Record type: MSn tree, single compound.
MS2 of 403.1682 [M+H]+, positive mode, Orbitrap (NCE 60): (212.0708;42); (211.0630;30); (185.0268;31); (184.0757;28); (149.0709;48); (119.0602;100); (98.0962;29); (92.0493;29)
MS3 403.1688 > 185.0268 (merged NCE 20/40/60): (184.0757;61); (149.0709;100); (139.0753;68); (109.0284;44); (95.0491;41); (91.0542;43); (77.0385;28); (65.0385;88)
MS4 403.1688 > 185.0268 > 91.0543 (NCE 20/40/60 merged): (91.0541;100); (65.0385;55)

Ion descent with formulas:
C21H27N2O4S+ -(C13H18N2O)-> C8H9O3S+ -(CH2O3S)-> C7H7+
formula	C21H26N2O4S
smiles	CCOc1ccc(S(=O)(=O)Nc2ccccc2C(=O)NC2CCCCC2)cc1
